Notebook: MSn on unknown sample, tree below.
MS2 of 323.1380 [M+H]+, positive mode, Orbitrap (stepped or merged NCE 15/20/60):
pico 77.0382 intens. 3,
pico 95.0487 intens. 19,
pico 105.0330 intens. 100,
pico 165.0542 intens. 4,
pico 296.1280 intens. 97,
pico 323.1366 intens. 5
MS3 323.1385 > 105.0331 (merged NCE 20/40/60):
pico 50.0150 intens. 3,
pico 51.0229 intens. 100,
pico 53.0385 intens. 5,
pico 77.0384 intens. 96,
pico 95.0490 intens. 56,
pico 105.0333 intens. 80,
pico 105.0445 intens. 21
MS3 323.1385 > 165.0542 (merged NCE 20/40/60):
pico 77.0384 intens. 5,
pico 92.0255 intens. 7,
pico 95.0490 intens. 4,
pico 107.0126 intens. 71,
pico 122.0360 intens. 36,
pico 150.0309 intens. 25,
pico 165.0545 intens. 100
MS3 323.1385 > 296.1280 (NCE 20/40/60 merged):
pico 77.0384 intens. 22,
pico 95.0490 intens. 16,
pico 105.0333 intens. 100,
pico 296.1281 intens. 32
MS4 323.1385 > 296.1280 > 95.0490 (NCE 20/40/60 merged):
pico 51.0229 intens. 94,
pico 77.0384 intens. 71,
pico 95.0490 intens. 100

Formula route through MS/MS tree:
C19H19N2O3+ -(C12H14N2O2)-> C7H5O+
C19H19N2O3+ -(CHN)-> C18H18NO3+ -(C12H11NO2)-> C6H7O+
Question: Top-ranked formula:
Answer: C19H18N2O3
Question: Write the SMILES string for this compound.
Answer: COc1cc2c(cc1OC)C(C#N)N(C(=O)c1ccccc1)CC2
